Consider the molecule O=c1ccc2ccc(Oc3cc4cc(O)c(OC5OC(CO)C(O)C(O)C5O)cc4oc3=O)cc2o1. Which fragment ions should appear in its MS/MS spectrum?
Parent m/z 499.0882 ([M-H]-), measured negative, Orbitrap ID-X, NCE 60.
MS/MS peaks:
147.0081 9 C8H3O3-
161.0237 14 C9H5O3-
163.0030 22 C8H3O4-
164.0108 55 C8H4O4-
190.9979 24 C9H3O5-
192.0056 100 C9H4O5-
237.0551 10
265.0498 12
281.0450 33
293.0450 6 C17H9O5-
309.0395 8 C17H9O6-
337.0349 79 C18H9O7-
